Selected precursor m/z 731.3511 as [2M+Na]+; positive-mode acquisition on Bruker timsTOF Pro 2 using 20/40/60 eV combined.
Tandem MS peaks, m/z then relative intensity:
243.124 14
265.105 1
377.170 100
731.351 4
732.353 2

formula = C18H22N6O2
smiles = c12nccn1ccnc2C(=O)N1CCCCCC1c1noc(C(C)C)n1
